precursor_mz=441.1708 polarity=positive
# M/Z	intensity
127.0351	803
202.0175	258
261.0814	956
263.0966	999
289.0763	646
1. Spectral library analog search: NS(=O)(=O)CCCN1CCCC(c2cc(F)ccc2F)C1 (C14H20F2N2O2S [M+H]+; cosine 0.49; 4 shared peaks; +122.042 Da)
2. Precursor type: [M+Na]+
3. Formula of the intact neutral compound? C21H24F2N4O3
4. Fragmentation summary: 263.0966 C12H14F2N2NaO+; 261.0814 C12H12F2N2NaO+; 127.0351 C7H5F2+
5. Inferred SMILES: O=C(NCc1noc2c1CCCC2)NC1CCCN(Cc2ccc(F)cc2F)C1=O
6. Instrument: Orbitrap ID-X
7. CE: 45% (normalized)
